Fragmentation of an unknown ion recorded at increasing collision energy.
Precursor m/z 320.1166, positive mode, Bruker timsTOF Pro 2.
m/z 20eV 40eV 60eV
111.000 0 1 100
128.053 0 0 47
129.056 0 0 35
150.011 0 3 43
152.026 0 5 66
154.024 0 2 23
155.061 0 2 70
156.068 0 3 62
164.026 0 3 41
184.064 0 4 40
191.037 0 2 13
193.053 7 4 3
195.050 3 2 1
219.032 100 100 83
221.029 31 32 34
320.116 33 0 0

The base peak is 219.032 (C11H8ClN2O+) when the collision energy is low and 111.000 (C6H4Cl+) when it is high.
{"adduct": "[M+H]+", "formula": "C16H18ClN3O2", "smiles": "Cc1c(C(=O)NCC2CCOC2)cnn1-c1cccc(Cl)c1"}
